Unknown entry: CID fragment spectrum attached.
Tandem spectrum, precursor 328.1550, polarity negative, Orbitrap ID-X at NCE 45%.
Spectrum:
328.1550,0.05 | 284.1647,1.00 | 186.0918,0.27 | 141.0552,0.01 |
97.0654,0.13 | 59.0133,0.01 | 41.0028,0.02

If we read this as [M-H]-, the neutral should be 328.1550 + 1.0073 = 329.1623 Da.
My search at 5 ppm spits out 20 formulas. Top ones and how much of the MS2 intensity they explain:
C9H21F2N7O4 -0.1 ppm, 100%
C19H23NO4 -1.3 ppm, 100%
C13H24N5O3P +1.8 ppm, 100%
Parsimony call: C19H23NO4 (-1.3 ppm, RDBE 9) beats C9H21F2N7O4, which covers the fragments equally but needs more heteroatom kinds.
MS2 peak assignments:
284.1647 C18H22NO2-, loss of carbon dioxide (CO2)
186.0918 C12H12NO-, loss of C7H10O3
97.0654 C6H9O-, loss of C13H13NO3
Fragments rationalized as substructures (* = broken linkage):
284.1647 *CC(C)(C)CC(=O)Nc1ccc2oc3c(c2c1)CCCC3
186.0918 *Nc1ccc2oc3c(c2c1)CCCC3
This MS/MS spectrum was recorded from CC(C)(CC(=O)O)CC(=O)Nc1ccc2oc3c(c2c1)CCCC3, which has the formula C19H23NO4.
